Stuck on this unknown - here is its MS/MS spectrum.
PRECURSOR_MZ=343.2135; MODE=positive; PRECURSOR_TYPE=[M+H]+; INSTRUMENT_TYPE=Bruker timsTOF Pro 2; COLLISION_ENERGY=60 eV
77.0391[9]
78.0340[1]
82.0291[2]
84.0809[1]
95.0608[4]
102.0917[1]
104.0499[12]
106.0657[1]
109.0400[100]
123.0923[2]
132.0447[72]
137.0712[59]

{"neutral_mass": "342.2056", "formula": "C19H26N4O2", "groups": "amide; alcohol; tertiary amine; benzene ring; piperidine; pyrazole", "smiles": "CCn1ncc(C(=O)Nc2ccccc2CN2CCC(O)CC2)c1C"}
